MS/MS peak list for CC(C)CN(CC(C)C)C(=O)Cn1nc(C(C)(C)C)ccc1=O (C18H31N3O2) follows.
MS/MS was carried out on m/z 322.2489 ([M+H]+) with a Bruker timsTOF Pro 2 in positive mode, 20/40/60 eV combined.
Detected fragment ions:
- big peaks, 30-100%: 165.1036; 193.0986
- mid-size peaks, 5-30%: 130.1598; 322.2497
